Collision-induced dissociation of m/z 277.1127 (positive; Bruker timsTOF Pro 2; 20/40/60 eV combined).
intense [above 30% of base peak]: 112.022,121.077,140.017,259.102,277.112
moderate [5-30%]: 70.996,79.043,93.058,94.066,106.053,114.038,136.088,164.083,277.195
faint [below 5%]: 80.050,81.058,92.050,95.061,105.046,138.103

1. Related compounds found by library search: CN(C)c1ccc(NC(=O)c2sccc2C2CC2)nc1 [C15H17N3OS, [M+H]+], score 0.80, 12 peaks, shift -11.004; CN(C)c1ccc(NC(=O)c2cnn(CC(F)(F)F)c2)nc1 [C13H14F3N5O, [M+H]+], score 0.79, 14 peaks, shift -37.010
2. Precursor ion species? [M+H]+
3. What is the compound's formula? C13H16N4OS
4. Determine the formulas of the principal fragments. 259.102 C13H15N4S+, 164.083 C8H10N3O+, 140.017 C6H6NOS+, 121.077 C7H9N2+, 114.038 C5H8NS+, 112.022 C5H6NS+, 106.053 C6H6N2+, 79.043 C5H5N+
5. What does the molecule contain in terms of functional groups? amide, pyridine, thiazole
6. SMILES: Cc1nc(C)c(C(=O)Nc2ccc(N(C)C)cn2)s1
